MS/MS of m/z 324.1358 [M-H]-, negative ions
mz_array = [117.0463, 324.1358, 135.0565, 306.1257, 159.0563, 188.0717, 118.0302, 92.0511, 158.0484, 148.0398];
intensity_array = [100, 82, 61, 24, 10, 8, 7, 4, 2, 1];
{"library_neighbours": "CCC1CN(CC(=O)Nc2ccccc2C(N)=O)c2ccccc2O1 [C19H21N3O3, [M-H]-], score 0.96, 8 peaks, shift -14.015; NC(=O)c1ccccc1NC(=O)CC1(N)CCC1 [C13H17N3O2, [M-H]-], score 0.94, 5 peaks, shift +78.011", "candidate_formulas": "C18H19N3O3 (+1.3 ppm), C15H26ClF2NS (-3.6 ppm), C17H24ClNO3 (-4.3 ppm); 38 CHNOPSFCl formulas within 10 ppm", "formula": "C18H19N3O3", "smiles": "CC1CN(CC(=O)Nc2ccccc2C(N)=O)c2ccccc2O1", "instrument": "Bruker timsTOF Pro 2", "collision_energy": "stepped 20/40/60 eV", "ccs": "179.2"}
